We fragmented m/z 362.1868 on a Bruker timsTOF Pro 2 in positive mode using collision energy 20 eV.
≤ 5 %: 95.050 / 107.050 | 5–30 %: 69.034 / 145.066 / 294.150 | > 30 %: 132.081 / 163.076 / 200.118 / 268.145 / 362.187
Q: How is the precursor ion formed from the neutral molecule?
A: [M+H]+
Q: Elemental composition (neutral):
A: C22H23N3O2
Q: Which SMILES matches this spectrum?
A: O=C(CCCOc1ccccc1)N1CC(n2cccn2)Cc2ccccc21
